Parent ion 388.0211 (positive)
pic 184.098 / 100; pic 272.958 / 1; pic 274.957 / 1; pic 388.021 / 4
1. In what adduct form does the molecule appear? [M+H]+
2. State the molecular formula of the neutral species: C15H18BrNO4S
3. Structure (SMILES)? O=C(O)C1CCN(C(=O)CCCS(=O)c2ccc(Br)cc2)C1
4. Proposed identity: 1-[4-(4-bromobenzenesulfinyl)butanoyl]pyrrolidine-3-carboxylic acid
5. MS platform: Bruker timsTOF Pro 2
6. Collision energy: 20 eV
7. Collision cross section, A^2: 179.6
